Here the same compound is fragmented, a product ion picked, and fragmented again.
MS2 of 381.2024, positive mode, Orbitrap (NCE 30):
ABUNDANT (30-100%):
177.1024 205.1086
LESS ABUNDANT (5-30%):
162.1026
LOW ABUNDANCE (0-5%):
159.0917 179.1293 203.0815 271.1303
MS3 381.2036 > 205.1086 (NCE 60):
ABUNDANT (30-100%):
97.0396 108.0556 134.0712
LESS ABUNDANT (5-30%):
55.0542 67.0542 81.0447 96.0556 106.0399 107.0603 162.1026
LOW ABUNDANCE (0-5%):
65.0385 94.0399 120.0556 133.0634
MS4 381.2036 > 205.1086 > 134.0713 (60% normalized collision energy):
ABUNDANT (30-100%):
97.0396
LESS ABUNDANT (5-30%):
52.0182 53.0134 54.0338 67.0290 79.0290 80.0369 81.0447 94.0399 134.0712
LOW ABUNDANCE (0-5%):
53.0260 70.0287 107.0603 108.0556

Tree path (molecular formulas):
C20H25N6O2+ -(C10H12N2O)-> C10H13N4O+ -(C3H5NO)-> C7H8N3+
Precursor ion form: [M+H]+
Which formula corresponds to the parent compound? C20H24N6O2
SMILES: O=C(Nc1ccccc1N1CCCC1=O)NC1CCCN(c2ncccn2)C1
